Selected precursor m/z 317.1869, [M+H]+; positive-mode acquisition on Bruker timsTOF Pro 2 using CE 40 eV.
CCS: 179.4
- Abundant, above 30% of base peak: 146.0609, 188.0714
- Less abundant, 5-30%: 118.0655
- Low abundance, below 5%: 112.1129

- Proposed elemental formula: C18H24N2O3
- Compound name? 1-{5-[2-ethyl-2-(hydroxymethyl)pyrrolidine-1-carbonyl]-2,3-dihydro-1H-indol-1-yl}ethan-1-one
- What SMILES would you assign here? CCC1(CO)CCCN1C(=O)c1ccc2c(c1)CCN2C(C)=O
